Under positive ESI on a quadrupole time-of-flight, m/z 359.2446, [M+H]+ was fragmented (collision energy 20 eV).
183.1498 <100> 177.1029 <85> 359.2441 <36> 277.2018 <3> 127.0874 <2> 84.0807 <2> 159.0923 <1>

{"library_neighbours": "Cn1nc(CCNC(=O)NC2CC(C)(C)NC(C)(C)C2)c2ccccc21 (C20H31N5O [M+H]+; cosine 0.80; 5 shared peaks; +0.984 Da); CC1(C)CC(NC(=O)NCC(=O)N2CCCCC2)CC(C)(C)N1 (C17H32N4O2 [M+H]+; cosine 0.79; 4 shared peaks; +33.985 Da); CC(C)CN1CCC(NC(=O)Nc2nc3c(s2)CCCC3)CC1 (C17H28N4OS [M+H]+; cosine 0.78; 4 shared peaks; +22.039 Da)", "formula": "C20H30N4O2", "smiles": "CC1CC1C(=O)NC1CCN(C(=O)c2c[nH]nc2C2CCCCC2)CC1"}
